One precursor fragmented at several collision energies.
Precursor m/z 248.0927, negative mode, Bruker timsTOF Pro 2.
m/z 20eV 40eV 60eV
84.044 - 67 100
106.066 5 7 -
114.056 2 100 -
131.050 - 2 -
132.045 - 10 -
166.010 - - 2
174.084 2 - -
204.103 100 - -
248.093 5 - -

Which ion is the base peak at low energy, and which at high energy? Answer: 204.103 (C12H14NO2-) and 84.044 (C4H6NO-), respectively.
How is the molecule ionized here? [M-H]-
Which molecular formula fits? C13H15NO4
Structure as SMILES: Cc1ccc(NC(=O)C2CCOC2)cc1C(=O)O
